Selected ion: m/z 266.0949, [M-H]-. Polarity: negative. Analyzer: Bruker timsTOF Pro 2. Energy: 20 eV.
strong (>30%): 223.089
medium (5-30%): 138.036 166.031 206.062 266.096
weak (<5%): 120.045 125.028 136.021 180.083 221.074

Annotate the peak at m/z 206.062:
C11H9FNO2-
Which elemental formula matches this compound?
C12H14FN3O3
Notes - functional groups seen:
amide, imide, aniline nitrogen, urea, benzene ring, aryl fluoride
Assigned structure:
O=C(CN1CC(C)Oc2c(F)cccc21)NC(N)=O
Molecule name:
[2-(8-fluoro-2-methyl-3,4-dihydro-2H-1,4-benzoxazin-4-yl)acetyl]urea
